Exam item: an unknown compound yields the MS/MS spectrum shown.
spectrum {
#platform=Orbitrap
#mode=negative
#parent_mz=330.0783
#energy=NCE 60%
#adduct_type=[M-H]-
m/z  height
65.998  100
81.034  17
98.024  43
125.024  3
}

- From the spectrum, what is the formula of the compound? C17H14FNO5
- Structure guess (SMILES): COC(=O)C1=C(N)Oc2cc(C)oc(=O)c2C1c1ccccc1F
